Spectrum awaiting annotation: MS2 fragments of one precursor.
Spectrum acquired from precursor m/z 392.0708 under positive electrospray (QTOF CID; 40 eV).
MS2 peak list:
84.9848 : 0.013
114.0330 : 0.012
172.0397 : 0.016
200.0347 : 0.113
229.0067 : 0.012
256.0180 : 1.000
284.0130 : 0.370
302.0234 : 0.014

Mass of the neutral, [M+H]+ basis: 392.0708 - 1.0073 = 391.0635 Da
Of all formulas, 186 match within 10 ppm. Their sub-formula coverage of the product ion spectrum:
C19H11FN5O2P +0.2 ppm, 100%
C13H13N9O2S2 +0.4 ppm, 100%
C20H13N3O4S +2.2 ppm, 100%
Both C20H13N3O4S and C13H13N9O2S2 annotate the same product ions, yet the formula is C20H13N3O4S (+2.2 ppm, RDBE 16).
Annotated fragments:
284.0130 C13H6N3O3S+, loss of C7H8O
256.0180 C12H6N3O2S+, loss of C8H8O2
200.0347 C11H6NO3+, loss of C9H8N2OS
Annotated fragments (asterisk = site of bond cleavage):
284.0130 *C1c2c(oc3ccccc3c2=O)C(=O)N1c1nncs1
200.0347 *C1c2c(oc3ccccc3c2=O)C(=O)N1*
Record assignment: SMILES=COc1ccc(C2c3c(oc4ccccc4c3=O)C(=O)N2c2nncs2)cc1; formula=C20H13N3O4S
